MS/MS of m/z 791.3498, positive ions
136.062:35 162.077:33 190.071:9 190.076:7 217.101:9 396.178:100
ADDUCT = [2M+H]+
NEUTRAL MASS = 395.1706
FORMULA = C19H21N7O3
SMILES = COc1cc(NC(=O)C(C)n2cnc3c(N)ncnc32)ccc1N1CCCC1=O
INSTRUMENT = Bruker timsTOF Pro 2
COLLISION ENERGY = 60 eV
CCS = 266.2
